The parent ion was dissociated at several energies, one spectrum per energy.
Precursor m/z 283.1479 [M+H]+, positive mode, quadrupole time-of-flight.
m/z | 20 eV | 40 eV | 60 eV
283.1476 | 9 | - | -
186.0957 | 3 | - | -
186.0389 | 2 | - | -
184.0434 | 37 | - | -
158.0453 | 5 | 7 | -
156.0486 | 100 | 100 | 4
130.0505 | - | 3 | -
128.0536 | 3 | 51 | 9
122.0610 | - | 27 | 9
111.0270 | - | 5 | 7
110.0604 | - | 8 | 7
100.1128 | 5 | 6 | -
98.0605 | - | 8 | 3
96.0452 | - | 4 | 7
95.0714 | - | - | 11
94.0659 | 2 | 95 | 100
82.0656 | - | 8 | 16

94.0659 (C6H8N+) becomes the base peak at high energy, while 156.0486 (C7H10NOS+) holds that role at low energy.
Q: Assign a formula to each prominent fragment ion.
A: 184.0434 C8H10NO2S+, 156.0486 C7H10NOS+, 128.0536 C6H10NS+, 122.0610 C7H8NO+, 94.0659 C6H8N+, 82.0656 C5H8N+
Q: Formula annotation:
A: C14H22N2O2S
Q: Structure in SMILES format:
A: CC(C)N(C(=O)C1CSC2(C)CCC(=O)N12)C1CC1
